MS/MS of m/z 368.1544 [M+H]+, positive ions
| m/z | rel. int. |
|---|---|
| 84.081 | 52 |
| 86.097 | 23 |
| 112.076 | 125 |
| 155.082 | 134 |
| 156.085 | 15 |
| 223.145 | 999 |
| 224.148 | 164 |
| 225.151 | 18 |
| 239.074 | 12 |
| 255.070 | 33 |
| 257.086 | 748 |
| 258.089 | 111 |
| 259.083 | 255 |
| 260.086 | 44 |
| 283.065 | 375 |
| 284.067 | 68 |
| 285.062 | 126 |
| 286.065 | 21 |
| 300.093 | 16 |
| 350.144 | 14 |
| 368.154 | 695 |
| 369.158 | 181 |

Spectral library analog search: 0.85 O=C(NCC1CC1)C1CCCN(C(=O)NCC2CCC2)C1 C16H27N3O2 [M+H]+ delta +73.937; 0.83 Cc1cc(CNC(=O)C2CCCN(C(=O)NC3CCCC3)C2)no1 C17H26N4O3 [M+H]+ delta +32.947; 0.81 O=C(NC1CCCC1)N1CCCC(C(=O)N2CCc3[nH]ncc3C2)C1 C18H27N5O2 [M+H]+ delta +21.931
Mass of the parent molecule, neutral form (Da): 367.1463
Formulas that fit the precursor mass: C9H25ClF2N7O2P (+2.0 ppm), C18H23ClFN3O2 (+2.3 ppm), C14H21F4N5S (+4.8 ppm); 73 CHNOPSFCl formulas within 10 ppm
What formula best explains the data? C18H23ClFN3O2
Formula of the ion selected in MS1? C18H24ClFN3O2+
Characteristic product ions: 84.081 = tetrahydropyridinium (piperidine type)
Propose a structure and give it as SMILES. O=C(Nc1ccc(F)c(Cl)c1)C1CCCN(C(=O)NC2CCCC2)C1
Instrument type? Bruker timsTOF Pro 2
CE: 20 eV
CCS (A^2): 192.6
